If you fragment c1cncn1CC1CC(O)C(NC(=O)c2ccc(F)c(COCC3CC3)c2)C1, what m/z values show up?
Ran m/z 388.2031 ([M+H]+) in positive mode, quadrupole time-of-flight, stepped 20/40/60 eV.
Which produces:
69.0453 (6)
109.0452 (25)
137.0402 (53)
152.0510 (15)
153.0369 (12)
207.0819 (34)
320.1661 (8)
388.2036 (100)
Ion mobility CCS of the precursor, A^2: 198.9
